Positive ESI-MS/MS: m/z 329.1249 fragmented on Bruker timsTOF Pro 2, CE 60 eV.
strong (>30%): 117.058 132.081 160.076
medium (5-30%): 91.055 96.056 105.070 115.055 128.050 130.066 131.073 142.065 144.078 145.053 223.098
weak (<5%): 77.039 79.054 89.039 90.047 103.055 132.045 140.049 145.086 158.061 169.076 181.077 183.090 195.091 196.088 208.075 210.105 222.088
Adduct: [M+H]+
Anyone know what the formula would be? C16H16N4O4
Marker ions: 91.055 = benzyl/tropylium
Anyone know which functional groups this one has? carboxylic acid; amide; lactam; benzene ring; pyrazole
Annotation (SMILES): O=C1CC(C(=O)Nc2ccn(CC(=O)O)n2)c2ccccc2N1C
